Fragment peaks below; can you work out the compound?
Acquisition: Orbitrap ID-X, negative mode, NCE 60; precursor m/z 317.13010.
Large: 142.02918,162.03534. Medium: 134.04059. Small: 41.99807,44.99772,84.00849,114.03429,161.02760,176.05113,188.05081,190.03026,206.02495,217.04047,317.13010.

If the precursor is [M-H]-, then M = 317.13010 + 1.0073 = 318.1374 Da.
5 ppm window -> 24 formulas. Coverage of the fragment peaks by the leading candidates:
C17H19FN2O3 -1.9 ppm, 100%
C8H21F2N6O3P -2.2 ppm, 94%
C10H16F2N8O2 +3.0 ppm, 60%
In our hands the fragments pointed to C17H19FN2O3: -1.9 ppm, RDBE 9.
Taking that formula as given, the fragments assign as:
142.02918 C9H4NO-, loss of C8H14FNO2
134.04059 C8H5FN-, loss of C9H13NO3
41.99807 CNO-, loss of C16H18FNO2; cyanate
Fragmentation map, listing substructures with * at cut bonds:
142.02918 *c1ccc2[nH]c(=O)cc(*)c2c1
Record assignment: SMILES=CCC1(C)COCCN1C(=O)c1cc(=O)[nH]c2ccc(F)cc12; formula=C17H19FN2O3
Similar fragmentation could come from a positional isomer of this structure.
